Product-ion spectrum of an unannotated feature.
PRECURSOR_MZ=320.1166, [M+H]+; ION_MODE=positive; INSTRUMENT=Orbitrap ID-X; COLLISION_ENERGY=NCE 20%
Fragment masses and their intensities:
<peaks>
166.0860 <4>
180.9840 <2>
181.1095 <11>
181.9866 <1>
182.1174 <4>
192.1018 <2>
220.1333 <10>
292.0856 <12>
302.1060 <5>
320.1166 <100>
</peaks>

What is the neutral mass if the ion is [M+H]+? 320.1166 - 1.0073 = 319.1093 Da.
formula_candidates=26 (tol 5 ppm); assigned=C13H21NO6S; error=+1.1 ppm; rdbe=4
Can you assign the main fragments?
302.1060 C13H20NO5S+, loss of water (H2O)
292.0856 C11H18NO6S+, loss of ethylene (C2H4)
220.1333 C13H18NO2+, loss of H4O4S
182.1174 C10H16NO2+, loss of C3H6O4S
181.1095 C10H15NO2+, loss of C3H7O4S
166.0860 C9H12NO2+, loss of C4H10O4S
Annotated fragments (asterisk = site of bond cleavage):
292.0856 *N(CC(O)CS(=O)(=O)O)c1cc(OC)cc(OC)c1
220.1333 *CC(*)CN(CC)c1cc(OC)cc(OC)c1
182.1174 *N(CC)c1cc(OC)cc(OC)c1
181.1095 *N(CC)c1cc(OC)cc(OC)c1
The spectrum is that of DAOS, C13H21NO6S, SMILES CCN(CC(O)CS(=O)(=O)O)c1cc(OC)cc(OC)c1.
